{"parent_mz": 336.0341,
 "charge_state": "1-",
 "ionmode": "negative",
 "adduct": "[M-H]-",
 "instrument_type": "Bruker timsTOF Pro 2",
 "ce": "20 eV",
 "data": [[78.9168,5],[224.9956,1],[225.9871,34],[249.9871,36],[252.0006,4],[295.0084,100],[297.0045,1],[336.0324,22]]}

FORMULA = C14H16BrN3O2
FRAGMENTS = 252.0006 C11H11BrNO-, 225.9871 C9H9BrNO-
SMILES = Cc1noc(C(C)NC(=O)c2cc(C)c(Br)cc2C)n1
